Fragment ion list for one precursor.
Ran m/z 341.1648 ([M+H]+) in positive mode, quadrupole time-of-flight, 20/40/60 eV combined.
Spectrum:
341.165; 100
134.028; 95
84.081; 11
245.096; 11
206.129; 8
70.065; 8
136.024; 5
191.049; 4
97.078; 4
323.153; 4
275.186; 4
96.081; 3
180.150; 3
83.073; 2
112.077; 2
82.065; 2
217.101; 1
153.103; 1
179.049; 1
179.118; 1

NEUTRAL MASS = 340.1569
PRECURSOR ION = C15H25N4O3S+
FRAGMENTS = 245.096 C10H17N2O3S+, 134.028 C4H8NO2S+, 84.081 C5H10N+
DIAGNOSTIC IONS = 84.081 = tetrahydropyridinium (piperidine type)
FORMULA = C15H24N4O3S
RDBE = 6
GROUPS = amide; sulfonamide; piperidine; pyrazole
SMILES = c1(C)cc(C)n(C2CCCN(C(=O)CN3CCCS3(=O)=O)C2)n1
